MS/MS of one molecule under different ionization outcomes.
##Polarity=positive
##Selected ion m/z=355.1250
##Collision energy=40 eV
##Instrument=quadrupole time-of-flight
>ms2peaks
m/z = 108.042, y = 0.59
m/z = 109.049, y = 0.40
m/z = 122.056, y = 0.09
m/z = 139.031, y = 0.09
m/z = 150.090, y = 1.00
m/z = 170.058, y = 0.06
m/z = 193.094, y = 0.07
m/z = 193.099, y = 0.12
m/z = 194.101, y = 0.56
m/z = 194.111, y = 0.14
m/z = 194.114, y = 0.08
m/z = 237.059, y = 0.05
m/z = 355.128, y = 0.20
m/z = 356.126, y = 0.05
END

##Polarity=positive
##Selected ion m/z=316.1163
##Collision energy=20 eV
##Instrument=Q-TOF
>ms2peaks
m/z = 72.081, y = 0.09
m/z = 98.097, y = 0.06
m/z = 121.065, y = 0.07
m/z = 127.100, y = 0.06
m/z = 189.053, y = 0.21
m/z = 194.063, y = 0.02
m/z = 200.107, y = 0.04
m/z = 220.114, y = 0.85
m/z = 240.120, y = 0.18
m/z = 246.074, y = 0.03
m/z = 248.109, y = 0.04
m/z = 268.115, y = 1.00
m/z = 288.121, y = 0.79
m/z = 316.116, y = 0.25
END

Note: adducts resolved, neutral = 332.1358 from 355.1250 as [M+Na]+, 332.1356 from 316.1163 as [M+H-NH3]+.
- Formula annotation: C15H19F3N2O3
- Which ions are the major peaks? from the [M+Na]+ precursor, 150.090 C7H13NNaO+, 122.056 C5H9NNaO+, 109.049 C4H8NNaO+, 108.042 C4H7NNaO+
- Please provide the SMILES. CC(Oc1ccccc1C(F)(F)F)C(=O)NCC(C)(C)C(N)=O
